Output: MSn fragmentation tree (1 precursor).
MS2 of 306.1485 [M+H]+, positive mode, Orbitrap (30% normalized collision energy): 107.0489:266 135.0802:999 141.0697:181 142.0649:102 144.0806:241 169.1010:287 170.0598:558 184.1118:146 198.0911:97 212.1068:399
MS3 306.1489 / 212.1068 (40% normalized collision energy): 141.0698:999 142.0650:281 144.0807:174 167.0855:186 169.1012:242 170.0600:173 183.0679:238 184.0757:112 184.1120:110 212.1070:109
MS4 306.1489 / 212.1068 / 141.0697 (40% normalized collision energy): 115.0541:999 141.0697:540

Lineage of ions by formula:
C20H20NO2+, minus C6H6O gives C14H14NO+
Which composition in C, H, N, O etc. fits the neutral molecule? C20H19NO2. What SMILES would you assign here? C(CC)(Oc1ccccc1)C(=O)Nc1cccc2ccccc12.
